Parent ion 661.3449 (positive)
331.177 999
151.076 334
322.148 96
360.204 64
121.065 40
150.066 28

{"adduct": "[2M+H]+", "formula": "C17H22N4O3", "fragments": "331.177 C17H23N4O3+, 151.076 C9H11O2+, 121.065 C8H9O+", "diagnostic_ions": "121.065 = methoxybenzyl", "smiles": "COc1ccc(CN(C)C(=O)C2CCc3nncn3C2)c(OC)c1", "instrument": "Bruker timsTOF Pro 2", "collision_energy": "stepped 20/40/60 eV", "ccs": "252.5"}
